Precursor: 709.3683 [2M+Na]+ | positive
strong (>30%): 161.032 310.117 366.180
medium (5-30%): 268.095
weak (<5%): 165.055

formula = C19H25N3O3
smiles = CC(C)(C)c1noc(CCCC(=O)N2CCc3ccc(O)cc3C2)n1
instrument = Bruker timsTOF Pro 2
collision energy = 60 eV
ccs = 257.0
